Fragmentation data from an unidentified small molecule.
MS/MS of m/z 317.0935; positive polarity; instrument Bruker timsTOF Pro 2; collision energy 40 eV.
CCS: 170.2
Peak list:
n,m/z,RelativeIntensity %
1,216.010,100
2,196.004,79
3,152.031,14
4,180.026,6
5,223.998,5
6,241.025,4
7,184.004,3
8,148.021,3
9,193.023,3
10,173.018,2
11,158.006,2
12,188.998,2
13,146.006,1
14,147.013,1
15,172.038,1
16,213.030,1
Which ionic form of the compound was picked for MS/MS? [M+H]+
Anyone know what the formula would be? C14H15F3N2OS
Enter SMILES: CC(C)(C)NC(=O)CSc1ccc(C#N)c(C(F)(F)F)c1
